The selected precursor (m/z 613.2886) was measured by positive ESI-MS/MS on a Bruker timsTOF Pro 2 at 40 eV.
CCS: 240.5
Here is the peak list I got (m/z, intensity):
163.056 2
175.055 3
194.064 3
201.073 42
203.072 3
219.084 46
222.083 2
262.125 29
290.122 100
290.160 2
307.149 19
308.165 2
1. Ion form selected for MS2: [2M+H]+
2. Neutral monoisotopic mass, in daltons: 306.1402
3. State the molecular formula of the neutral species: C16H22N2O2S
4. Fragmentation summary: 290.122 C16H20NO2S+, 262.125 C15H20NOS+, 219.084 C13H15OS+
5. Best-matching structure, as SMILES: Cc1ccc(SC2CCCC2)c(C(=O)NC(C)C(N)=O)c1
